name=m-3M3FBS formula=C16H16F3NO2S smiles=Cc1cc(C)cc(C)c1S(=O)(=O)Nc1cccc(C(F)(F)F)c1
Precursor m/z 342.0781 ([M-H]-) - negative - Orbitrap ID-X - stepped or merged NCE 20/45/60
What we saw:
strong (>30%): 159.030 342.076
medium (5-30%): 158.022 [C7H3F3N-]
weak (<5%): 160.038 [C7H5F3N-] 165.038 [C9H9OS-] 218.097 238.103 258.109
